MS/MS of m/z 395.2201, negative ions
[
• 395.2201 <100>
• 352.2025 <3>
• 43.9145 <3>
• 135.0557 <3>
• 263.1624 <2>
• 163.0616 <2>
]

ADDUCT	[M-H]-
FORMULA	C21H28N6O2
PRECURSOR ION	C21H27N6O2-
RDBE	11
GROUPS	amide; benzene ring; piperidine
SMILES	O=C(NC1CCN(C(=O)CCc2ccccc2)CC1)C1CCc2nnnn2CC1
INSTRUMENT	Orbitrap ID-X
COLLISION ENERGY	NCE 20%
